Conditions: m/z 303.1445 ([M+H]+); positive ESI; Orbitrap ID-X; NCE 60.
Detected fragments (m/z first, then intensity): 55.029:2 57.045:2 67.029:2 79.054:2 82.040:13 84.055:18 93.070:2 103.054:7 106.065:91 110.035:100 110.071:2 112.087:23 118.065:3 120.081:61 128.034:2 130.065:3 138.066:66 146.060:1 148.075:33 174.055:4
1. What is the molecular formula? C15H18N4O3
2. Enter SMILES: CCn1ccc(NC(=O)Nc2cccc(CCC(=O)O)c2)n1
